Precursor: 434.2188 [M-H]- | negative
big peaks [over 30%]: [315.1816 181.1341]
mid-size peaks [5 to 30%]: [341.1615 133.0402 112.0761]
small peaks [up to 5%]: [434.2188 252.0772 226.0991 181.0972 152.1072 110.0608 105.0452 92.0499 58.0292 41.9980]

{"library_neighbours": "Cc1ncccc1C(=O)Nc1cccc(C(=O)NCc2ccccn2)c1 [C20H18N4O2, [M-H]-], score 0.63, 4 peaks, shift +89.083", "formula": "C24H29N5O3", "fragments": "341.1615 C18H21N4O3-, 315.1816 C17H23N4O2-, 252.0772 C14H10N3O2-, 181.1341 C10H17N2O-, 133.0402 C7H5N2O-", "smiles": "O=C(Nc1ccccc1)Nc1ccc(NC(=O)N2CCCC(C(=O)NCC3CC3)C2)cc1", "name": "N3-(CYCLOPROPYLMETHYL)-N1-{4-[(PHENYLCARBAMOYL)AMINO]PHENYL}PIPERIDINE-1,3-DICARBOXAMIDE", "instrument": "Orbitrap ID-X", "collision_energy": "NCE 20/30/60 merged"}
